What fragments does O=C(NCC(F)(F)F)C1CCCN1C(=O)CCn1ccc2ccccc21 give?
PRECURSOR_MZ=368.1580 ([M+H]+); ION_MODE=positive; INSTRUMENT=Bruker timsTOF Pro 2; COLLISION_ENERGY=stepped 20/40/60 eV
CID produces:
Small peaks [below 5%]: [77.039, 103.054]
Mid-size peaks [5-30%]: [172.076, 197.090, 269.129, 368.159]
Big peaks [above 30% of base peak]: [70.065, 130.065, 241.134]
